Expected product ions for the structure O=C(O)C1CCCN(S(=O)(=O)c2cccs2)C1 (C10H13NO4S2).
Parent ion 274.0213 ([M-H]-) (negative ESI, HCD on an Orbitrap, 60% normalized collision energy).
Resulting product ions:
Strong (> 30 %):
146.9583	82.9961
Medium (5–30 %):
161.9692	96.9992	77.9655	64.9702	63.9624
Weak (≤ 5 %):
230.0319	161.9823
